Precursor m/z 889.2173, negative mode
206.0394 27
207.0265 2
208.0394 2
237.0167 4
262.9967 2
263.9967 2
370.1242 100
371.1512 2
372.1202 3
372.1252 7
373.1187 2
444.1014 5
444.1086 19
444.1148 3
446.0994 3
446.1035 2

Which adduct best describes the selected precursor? [2M-H]-. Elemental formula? C21H23N3O4S2. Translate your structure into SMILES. COc1ccc(CCNC(=O)CSc2nc3sc4c(c3c(=O)[nH]2)CCC4)cc1OC. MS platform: Bruker timsTOF Pro 2. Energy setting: 60 eV. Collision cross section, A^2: 276.4.
